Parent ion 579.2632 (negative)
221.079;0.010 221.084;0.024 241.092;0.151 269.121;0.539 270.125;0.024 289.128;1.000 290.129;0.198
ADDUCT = [2M-H]-
FORMULA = C12H17F3N4O
PRECURSOR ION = C24H33F6N8O2-
FRAGMENTS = 289.128 C12H16F3N4O-
RDBE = 5
SMILES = C(c1nc(=O)[nH][nH]1)N1CCC(C(F)(F)F)C2(CCC2)C1
INSTRUMENT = Bruker timsTOF Pro 2
COLLISION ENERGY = 60 eV
CCS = 234.2
